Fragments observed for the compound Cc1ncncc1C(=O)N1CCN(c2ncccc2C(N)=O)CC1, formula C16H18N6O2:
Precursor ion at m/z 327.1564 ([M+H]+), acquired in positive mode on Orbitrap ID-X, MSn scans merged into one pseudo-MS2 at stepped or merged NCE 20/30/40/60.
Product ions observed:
(66.0338, 314) C4H4N+
(93.0447, 159) C5H5N2+
(121.0396, 564) C6H5N2O+
(161.0709, 295) C9H9N2O+
(164.0820, 293) C8H10N3O+
(283.1193, 1000)
(310.1302, 331) C16H16N5O2+
(327.1566, 178) C16H19N6O2+
